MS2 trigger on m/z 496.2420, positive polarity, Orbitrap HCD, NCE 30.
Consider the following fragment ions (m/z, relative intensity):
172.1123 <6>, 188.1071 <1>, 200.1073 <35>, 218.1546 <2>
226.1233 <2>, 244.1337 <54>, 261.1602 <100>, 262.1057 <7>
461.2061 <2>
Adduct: [M+H]+
Formula: C25H32F3N3O4
Fragments: 262.1057 C12H15F3NO2+; 261.1602 C15H21N2O2+; 244.1337 C15H18NO2+; 200.1073 C13H14NO+; 172.1123 C12H14N+
Rdbe: 10
Class: Indolecarboxylic acids and derivatives
Groups: amide; alcohol; secondary amine; aniline nitrogen; benzene ring; trifluoromethyl
Name: Silodosin
Smiles: CC(Cc1cc2c(c(C(N)=O)c1)N(CCCO)CC2)NCCOc1ccccc1OCC(F)(F)F
